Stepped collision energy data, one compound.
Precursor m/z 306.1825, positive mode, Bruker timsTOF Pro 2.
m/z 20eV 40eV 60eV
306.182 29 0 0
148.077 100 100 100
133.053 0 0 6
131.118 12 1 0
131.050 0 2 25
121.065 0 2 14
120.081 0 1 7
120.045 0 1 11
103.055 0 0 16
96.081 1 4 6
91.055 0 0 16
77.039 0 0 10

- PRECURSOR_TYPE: [M+H]+
- Molecular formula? C16H23N3O3
- Proposed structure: c12ccccc1OCCNC2C(=O)N1CCC(O)(CN)CC1
- Name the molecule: 4-(aminomethyl)-1-(2,3,4,5-tetrahydro-1,4-benzoxazepine-5-carbonyl)piperidin-4-ol
